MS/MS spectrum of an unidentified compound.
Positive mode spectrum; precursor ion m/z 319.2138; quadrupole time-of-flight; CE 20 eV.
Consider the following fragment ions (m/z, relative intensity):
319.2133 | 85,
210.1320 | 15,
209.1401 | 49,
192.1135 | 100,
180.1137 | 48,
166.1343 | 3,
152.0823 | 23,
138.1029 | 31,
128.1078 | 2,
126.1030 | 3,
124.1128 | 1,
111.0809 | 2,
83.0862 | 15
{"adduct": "[M+H]+", "neutral_mass": "318.2056", "precursor_ion": "C17H27N4O2+", "fragments": "209.1401 C10H17N4O+, 192.1135 C10H14N3O+, 180.1137 C9H14N3O+, 166.1343 C9H16N3+, 152.0823 C7H10N3O+, 138.1029 C7H12N3+, 83.0862 C6H11+", "formula": "C17H26N4O2", "rdbe": "7", "groups": "amide; pyrazole", "smiles": "CCc1cc(NC(=O)C2CN(C(=O)C3CCCCC3)C2)n(C)n1", "name": "1-cyclohexanecarbonyl-N-(3-ethyl-1-methyl-1H-pyrazol-5-yl)azetidine-3-carboxamide"}
